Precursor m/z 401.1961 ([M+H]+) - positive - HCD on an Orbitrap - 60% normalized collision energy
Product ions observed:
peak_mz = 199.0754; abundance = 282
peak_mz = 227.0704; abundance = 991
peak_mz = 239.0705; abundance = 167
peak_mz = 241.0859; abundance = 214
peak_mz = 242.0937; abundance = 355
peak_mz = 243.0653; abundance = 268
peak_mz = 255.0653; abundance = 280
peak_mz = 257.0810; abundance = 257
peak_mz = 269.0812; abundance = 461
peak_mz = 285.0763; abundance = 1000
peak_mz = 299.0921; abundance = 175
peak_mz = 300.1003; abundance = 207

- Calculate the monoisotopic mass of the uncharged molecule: 400.1886
- Formula, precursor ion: C23H29O6+
- MS2 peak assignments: 285.0763 C16H13O5+, 269.0812 C16H13O4+, 255.0653 C15H11O4+, 242.0937 C15H14O3+, 199.0754 C13H11O2+
- Peak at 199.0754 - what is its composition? C13H11O2+
- Identify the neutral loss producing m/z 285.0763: C7H16O
- Which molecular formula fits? C23H28O6
- Unsaturation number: 10
- Is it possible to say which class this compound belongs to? Tannins / Hydrolyzable tannins
- Biosynthetic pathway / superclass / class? Shikimates and Phenylpropanoids; Lignans
- Notes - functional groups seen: methoxy, benzene ring
- Predicted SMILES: COc1cc2c(c(OC)c1OC)-c1c(cc3c(c1OC)OCO3)CC(C)C(C)C2
- Can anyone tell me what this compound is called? Schisandrin B
